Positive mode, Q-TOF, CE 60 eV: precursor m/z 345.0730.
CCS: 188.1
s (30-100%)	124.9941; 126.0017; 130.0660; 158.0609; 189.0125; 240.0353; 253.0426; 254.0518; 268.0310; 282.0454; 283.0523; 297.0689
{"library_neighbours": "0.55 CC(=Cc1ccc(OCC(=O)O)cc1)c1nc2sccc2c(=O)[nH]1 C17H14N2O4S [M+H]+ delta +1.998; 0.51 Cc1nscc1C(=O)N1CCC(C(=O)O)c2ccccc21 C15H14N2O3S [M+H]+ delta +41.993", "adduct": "[M+H]+", "neutral_mass": "344.0653", "formula": "C17H16N2O2S2", "fragments": "297.0689 C16H13N2O2S+; 283.0523 C15H11N2O2S+; 282.0454 C15H10N2O2S+; 254.0518 C14H10N2OS+; 253.0426 C14H9N2OS+; 189.0125 C9H5N2OS+", "name": "2-{1-[4-methoxy-3-(methylsulfanyl)phenyl]prop-1-en-2-yl}-3H,4H-thieno[2,3-d]pyrimidin-4-one", "smiles": "COc1ccc(C=C(C)c2nc3sccc3c(=O)[nH]2)cc1SC"}
